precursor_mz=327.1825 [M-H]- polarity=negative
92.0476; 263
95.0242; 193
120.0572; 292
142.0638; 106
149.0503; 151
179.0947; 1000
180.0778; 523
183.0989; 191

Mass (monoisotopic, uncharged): 328.1899. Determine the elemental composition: C18H24N4O2. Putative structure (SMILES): COCCc1cc(NC(=O)N2CC(C)C2c2ccccc2)n(C)n1. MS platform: Bruker timsTOF Pro 2. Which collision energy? 40 eV. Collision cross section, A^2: 266.8.
